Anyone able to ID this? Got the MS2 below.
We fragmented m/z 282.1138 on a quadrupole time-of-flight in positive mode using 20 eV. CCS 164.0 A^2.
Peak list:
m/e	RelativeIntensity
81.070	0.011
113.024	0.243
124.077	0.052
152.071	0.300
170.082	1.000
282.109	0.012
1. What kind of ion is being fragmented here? [M+H]+
2. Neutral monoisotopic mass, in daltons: 281.1063
3. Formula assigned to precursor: C14H17FNO4+
4. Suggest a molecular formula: C14H16FNO4
5. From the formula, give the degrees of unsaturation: 7
6. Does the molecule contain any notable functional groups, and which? carboxylic acid, amide, benzene ring, aryl fluoride
7. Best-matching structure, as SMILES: CC(CNC(=O)C1CC1C(=O)O)Oc1ccccc1F
8. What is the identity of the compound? 2-{[2-(2-fluorophenoxy)propyl]carbamoyl}cyclopropane-1-carboxylic acid
